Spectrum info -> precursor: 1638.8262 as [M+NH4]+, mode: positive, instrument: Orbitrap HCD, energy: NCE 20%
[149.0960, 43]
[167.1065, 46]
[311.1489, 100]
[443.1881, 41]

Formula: C78H124O35
Fragments: 167.1065 C10H15O2+, 149.0960 C10H13O+
Class: Prenol lipids / Terpene glycosides
Np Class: Terpenoids / Triterpenoids
Smiles: C=CC(C)(O)CCC=C(C)C(=O)OC1C(O)C(CO)OC(OC(=O)C23CCC(C)(C)CC2C2=CCC4C5(C)CCC(OC6OC(COC7OCC(O)C(O)C7OC7OCC(O)C(O)C7O)C(O)C(O)C6O)C(C)(C)C5CCC4(C)C2(C)CC3)C1OC1OC(C)C(OC2OCC(O)C(OC3OCC(O)C(O)C3O)C2O)C(O)C1O
